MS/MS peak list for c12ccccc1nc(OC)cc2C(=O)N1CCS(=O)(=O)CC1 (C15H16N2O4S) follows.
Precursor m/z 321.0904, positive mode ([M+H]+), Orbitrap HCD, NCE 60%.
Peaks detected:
55.0542; 0.55
70.0286; 0.92
98.0599; 0.70
115.0542; 0.17
116.0494; 0.17
117.0573; 0.20
128.0494; 0.46
129.0572; 0.16
130.0651; 0.75
136.0426; 0.30
142.0651; 0.47
145.0522; 0.34
146.0599; 0.52
158.0600; 0.20
159.0678; 0.59
160.0756; 1.00
173.0836; 0.69
174.0913; 0.78
186.0913; 0.17
201.1022; 0.18
